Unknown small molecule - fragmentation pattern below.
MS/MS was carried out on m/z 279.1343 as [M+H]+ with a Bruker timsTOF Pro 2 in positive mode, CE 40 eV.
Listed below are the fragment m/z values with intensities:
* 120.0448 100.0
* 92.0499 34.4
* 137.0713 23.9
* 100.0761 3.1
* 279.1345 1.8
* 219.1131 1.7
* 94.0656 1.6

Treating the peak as [M+H]+ leaves a neutral of 279.1343 - 1.0073 = 278.1270 Da.
Mass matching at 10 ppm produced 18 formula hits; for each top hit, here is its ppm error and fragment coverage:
C14H18N2O4 +1.3 ppm, 100%
C12H20F2N2OS +2.1 ppm, 38%
C15H14N6 -3.5 ppm, 99%
C8H19N6O3P +5.0 ppm, 39%
C12H15FN6O -7.6 ppm, 100%
Coverage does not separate C14H18N2O4 from C12H15FN6O; the formula is C14H18N2O4 (+1.3 ppm, RDBE 7).
Major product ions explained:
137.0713 C7H9N2O+, loss of C7H10O3
120.0448 C7H6NO+, loss of C7H13NO3
100.0761 C5H10NO+, loss of C9H9NO3
92.0499 C6H6N+, loss of C8H13NO4
Record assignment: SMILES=Cc1ccncc1C(=O)NC1(CC(=O)O)CCOCC1; formula=C14H18N2O4
